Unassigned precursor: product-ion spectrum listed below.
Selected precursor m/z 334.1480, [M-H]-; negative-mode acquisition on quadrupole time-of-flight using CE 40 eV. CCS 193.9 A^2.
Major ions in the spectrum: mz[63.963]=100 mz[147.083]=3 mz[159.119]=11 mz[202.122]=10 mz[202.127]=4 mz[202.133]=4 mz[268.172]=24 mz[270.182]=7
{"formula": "C18H25NO3S", "groups": "amide, sulfone, benzene ring", "smiles": "CC(C)c1ccc(C2CC2C(=O)NCC2CCS(=O)(=O)C2)cc1"}
